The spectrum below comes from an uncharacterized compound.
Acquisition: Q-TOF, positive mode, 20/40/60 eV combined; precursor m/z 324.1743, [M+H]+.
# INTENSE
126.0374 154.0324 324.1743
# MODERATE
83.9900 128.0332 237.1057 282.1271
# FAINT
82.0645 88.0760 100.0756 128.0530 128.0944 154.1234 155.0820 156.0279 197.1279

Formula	C16H25N3O2S
Smiles	c1(C(=O)N2CC(C)C(N3CCOCC3)C2)cnc(CCC)s1
